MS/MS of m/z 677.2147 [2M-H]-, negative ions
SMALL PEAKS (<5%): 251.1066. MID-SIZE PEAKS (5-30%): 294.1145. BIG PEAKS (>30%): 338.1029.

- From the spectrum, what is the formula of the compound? C19H17NO5
- Write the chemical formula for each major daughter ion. 338.1029 C19H16NO5-; 294.1145 C18H16NO3-
- Rings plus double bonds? 12
- functional_groups: carboxylic acid, amide, phenol, benzene ring
- Write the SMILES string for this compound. O=C(O)c1cc(NC(=O)C2CC23CCOc2ccccc23)ccc1O
- MS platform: Bruker timsTOF Pro 2
- Collision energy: 40 eV
- Collision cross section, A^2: 255.8
